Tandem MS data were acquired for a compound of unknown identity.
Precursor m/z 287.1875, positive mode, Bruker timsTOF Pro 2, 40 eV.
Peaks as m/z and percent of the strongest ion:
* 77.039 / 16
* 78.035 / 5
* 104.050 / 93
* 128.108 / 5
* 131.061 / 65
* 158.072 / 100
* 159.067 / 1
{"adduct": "[M+H]+", "neutral_mass": "286.1794", "precursor_ion": "C16H23N4O+", "fragments": "158.072 C9H8N3+, 104.050 C7H6N+, 77.039 C6H5+", "formula": "C16H22N4O", "groups": "alcohol; tertiary amine; benzene ring", "smiles": "OCC1CCCCN(Cc2ccc(-n3cncn3)cc2)C1"}
